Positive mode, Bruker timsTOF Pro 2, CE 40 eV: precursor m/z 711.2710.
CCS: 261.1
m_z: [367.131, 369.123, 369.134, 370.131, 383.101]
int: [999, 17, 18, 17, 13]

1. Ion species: [2M+Na]+
2. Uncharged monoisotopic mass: 344.1406
3. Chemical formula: C15H24N2O5S
